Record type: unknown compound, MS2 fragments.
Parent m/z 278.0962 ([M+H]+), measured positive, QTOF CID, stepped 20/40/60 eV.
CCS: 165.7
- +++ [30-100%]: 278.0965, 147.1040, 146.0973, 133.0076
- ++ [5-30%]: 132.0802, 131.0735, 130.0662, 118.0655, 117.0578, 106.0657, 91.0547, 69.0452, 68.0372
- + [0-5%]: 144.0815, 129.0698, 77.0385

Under [M+H]+, neutral M equals 278.0962 - 1.0073 = 277.0889 Da.
Elemental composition C13H15N3O2S (+1.5 ppm, RDBE 8), picked from 30 formulas within 10 ppm.
The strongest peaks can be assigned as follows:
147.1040 C10H13N+, loss of C3H3N2O2S
146.0973 C10H12N+, loss of C3H4N2O2S
133.0076 C3H5N2O2S+, loss of C10H11N
131.0735 C9H9N+, loss of C4H7N2O2S
130.0662 C9H8N+, loss of C4H8N2O2S
118.0655 C8H8N+, loss of C5H8N2O2S
117.0578 C8H7N+, loss of C5H9N2O2S
Assigned: 3-methyl-1-(1H-pyrazole-4-sulfonyl)-1,2,3,4-tetrahydroquinoline / C13H15N3O2S / CC1Cc2ccccc2N(S(=O)(=O)c2cn[nH]c2)C1
